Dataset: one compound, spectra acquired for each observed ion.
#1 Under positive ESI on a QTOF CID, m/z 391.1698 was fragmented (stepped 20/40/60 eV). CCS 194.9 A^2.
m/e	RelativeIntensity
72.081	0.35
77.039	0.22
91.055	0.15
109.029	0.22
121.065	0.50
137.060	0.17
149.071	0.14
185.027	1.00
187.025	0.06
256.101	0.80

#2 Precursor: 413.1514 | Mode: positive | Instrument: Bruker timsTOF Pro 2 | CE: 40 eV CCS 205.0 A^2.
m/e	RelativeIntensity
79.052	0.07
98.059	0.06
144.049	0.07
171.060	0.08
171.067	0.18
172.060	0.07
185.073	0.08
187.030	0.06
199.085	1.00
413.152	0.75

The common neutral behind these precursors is 390.1625 from 391.1698 as [M+H]+; 390.1622 from 413.1514 as [M+Na]+.
Q: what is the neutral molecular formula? C20H26N2O4S. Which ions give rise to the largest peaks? from the [M+Na]+ precursor, 199.085 C10H12N2NaO+; 185.073 C8H13N2OS+; 98.059 C5H8NO+. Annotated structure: CCOc1ccc(S(=O)(=O)N(CCC)CC(=O)Nc2ccccc2C)cc1.
